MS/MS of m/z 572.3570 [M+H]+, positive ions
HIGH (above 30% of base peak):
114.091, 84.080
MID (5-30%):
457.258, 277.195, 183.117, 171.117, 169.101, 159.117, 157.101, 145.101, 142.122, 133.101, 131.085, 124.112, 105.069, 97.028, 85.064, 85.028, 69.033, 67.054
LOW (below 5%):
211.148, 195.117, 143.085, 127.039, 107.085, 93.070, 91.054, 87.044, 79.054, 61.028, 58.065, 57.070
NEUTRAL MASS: 571.3509
FORMULA: C33H49NO7
PRECURSOR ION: C33H50NO7+
FRAGMENTS: 131.085 C10H11+, 114.091 C6H12NO+, 84.080 C5H10N+
CLASS: Benzenoids > Fluorenes
GROUPS: alcohol; secondary amine; glycoside; benzene ring; piperidine
SMILES: Cc1c(C(C)C2NCC(C)CC2O)ccc2c1CC1C2CC=C2CC(OC3OC(CO)C(O)C(O)C3O)CCC21C
NAME: Veratrosine
REPORTED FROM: Veratrum dahuricum, Veratrum viride, Veratrum nigrum
INSTRUMENT: Orbitrap ID-X
COLLISION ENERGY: NCE 60%
